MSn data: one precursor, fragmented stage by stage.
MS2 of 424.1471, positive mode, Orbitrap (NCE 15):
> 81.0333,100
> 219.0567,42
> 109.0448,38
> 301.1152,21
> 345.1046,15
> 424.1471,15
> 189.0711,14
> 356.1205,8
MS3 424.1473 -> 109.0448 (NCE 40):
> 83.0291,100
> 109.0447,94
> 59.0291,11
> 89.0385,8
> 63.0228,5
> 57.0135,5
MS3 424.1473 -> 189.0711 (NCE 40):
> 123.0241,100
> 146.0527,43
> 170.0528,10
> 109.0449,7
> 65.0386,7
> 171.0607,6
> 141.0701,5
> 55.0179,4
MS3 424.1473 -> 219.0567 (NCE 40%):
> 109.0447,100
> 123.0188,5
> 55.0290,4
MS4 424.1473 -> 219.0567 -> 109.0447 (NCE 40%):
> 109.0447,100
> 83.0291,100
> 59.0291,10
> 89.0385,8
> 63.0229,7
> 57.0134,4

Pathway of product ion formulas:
C23H20F2N3O3+ -(C16H14FN3O3)-> C7H6F+
C23H20F2N3O3+ -(C12H12FNO)-> C11H8FN2O2+ -(C4H2N2O2)-> C7H6F+
adduct	[M+H]+
formula	C23H19F2N3O3
smiles	c1cc(COc2nn(Cc3ccc(F)cc3)cc2C(=O)NCc2ccco2)ccc1F
